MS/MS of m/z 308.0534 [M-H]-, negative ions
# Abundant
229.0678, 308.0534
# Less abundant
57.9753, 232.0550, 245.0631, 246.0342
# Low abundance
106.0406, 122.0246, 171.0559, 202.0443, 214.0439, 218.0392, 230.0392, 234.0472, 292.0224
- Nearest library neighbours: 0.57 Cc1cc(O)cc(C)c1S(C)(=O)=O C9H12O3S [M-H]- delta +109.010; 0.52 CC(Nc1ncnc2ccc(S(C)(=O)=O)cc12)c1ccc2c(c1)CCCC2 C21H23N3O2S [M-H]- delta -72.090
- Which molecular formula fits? C13H15N3O2S2
- Which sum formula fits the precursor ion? C13H14N3O2S2-
- Canonical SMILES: CSc1ncc(C)c(Nc2ccc(S(C)(=O)=O)cc2)n1
- Which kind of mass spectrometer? Orbitrap ID-X
- CE: merged NCE 20/45/60
